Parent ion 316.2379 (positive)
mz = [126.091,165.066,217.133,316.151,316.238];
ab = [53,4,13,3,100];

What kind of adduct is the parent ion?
[M+H]+
State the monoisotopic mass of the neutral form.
315.2311
What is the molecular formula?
C19H29N3O
Any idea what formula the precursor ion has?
C19H30N3O+
Q: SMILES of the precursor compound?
Cc1cccc(N2CCN(C(=O)N3CCC(C)CC3)CC2)c1C
Which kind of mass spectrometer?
Orbitrap ID-X
Collision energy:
20% (normalized)
